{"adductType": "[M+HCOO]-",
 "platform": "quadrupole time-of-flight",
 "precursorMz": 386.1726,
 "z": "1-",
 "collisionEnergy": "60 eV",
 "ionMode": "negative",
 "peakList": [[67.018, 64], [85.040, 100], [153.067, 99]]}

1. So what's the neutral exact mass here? 341.1739
2. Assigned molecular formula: C19H23N3O3
3. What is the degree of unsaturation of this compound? 10
4. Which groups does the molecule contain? amide, urea, benzene ring, furan
5. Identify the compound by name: N-[2-({[cyclobutyl(phenyl)methyl]carbamoyl}amino)ethyl]furan-2-carboxamide
6. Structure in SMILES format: O=C(NCCNC(=O)c1ccco1)NC(c1ccccc1)C1CCC1
